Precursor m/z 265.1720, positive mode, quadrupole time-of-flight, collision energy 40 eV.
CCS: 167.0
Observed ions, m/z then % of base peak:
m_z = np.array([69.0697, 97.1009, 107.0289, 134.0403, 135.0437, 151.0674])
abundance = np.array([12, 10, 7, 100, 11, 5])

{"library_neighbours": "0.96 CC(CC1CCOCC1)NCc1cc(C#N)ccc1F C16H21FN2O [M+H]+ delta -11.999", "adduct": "[M+H]+", "formula": "C15H21FN2O", "fragments": "151.0674 C8H8FN2+, 134.0403 C8H5FN+, 107.0289 C7H4F+, 97.1009 C7H13+, 69.0697 C5H9+", "smiles": "CC(C)(C)C(CCO)NCc1ccc(F)c(C#N)c1", "name": "2-fluoro-5-{[(1-hydroxy-4,4-dimethylpentan-3-yl)amino]methyl}benzonitrile"}
